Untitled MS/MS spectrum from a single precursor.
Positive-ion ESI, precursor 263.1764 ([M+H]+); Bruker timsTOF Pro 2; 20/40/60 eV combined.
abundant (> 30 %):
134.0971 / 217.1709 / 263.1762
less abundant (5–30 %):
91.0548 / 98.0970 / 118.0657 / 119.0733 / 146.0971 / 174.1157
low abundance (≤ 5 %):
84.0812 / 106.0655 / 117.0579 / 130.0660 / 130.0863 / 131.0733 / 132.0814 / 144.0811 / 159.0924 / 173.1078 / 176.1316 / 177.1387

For [M+H]+ the neutral molecule weighs 263.1764 - 1.0073 = 262.1691.
Candidate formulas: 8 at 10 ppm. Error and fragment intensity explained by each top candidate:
C12H23FN2O3 -0.6 ppm, 28%
C8H22N8S +1.2 ppm, 4%
C15H22N2O2 +3.8 ppm, 100%
C12H26N2O2S -9.1 ppm, 6%
C8H19FN8O +9.7 ppm, 61%
Discriminating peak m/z 217.1709: C15H22N2O2 explains as C14H21N2+; C8H19FN8O has no candidate.
C15H22N2O2 explains the most fragment signal, so it is taken as the formula (+3.8 ppm, 6 rings plus double bonds).
So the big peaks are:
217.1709 C14H21N2+, loss of formic acid (or H2O + CO) (CH2O2)
174.1157 C11H14N2+, loss of C4H9O2
146.0971 C10H12N+, loss of C5H11NO2
134.0971 C9H12N+, loss of C6H11NO2
119.0733 C8H9N+, loss of C7H14NO2
118.0657 C8H8N+, loss of C7H15NO2
98.0970 C6H12N+, loss of C9H11NO2
91.0548 C7H7+, loss of C8H16N2O2
Substructure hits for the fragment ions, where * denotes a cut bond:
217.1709 *C(CC)N1CCN(c2ccccc2C)CC1
174.1157 *N1CCN(c2ccccc2C)CC1
91.0548 *c1ccccc1C
In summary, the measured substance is CCC(C(=O)O)N1CCN(c2ccccc2C)CC1, of composition C15H22N2O2.
